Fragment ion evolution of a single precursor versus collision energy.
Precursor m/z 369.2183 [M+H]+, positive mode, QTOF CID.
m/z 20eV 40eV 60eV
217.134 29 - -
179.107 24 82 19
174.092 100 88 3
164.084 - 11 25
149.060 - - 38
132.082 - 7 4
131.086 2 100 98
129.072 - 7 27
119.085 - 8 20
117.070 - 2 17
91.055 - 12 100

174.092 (C11H12NO+) is most intense at low collision energy but is overtaken by 91.055 (C7H7+) at high collision energy.
Q: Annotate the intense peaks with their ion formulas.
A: 217.134 C13H17N2O+; 179.107 C11H15O2+; 174.092 C11H12NO+; 164.084 C10H12O2+; 149.060 C9H9O2+; 131.086 C10H11+; 129.072 C10H9+; 119.085 C9H11+
Q: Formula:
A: C22H28N2O3
Q: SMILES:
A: COc1ccc(C(C)NC(=O)N2CCc3ccccc3CC2)c(C)c1OC
